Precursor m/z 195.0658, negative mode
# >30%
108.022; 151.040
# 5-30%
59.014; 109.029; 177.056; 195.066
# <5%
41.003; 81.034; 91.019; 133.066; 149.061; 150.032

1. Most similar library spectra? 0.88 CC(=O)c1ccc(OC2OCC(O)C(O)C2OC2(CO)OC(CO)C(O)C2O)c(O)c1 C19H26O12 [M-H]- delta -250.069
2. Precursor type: [M-H]-
3. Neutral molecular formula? C10H12O4
4. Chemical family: Carbonyl compounds
5. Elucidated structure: Oc1ccc(O)cc1C(=O)CC(C)O
6. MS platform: Orbitrap ID-X, MSn scans merged into one pseudo-MS2
7. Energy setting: stepped or merged NCE 15/20/40/60
